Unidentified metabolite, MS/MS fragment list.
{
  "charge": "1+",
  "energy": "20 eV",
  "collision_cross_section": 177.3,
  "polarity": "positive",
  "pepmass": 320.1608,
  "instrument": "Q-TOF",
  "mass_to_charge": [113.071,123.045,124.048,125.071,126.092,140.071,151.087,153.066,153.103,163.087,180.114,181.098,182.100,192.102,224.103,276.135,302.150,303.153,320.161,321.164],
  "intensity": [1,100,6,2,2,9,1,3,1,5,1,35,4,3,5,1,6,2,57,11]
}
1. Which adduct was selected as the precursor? [M+H]+
2. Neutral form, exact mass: 319.1532
3. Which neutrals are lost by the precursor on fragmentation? H2O (water) to 302.150
4. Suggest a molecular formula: C16H21N3O4
5. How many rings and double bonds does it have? 8
6. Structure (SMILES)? CCn1cc(OC2COCC2NC(=O)c2cc(C)c(C)o2)cn1
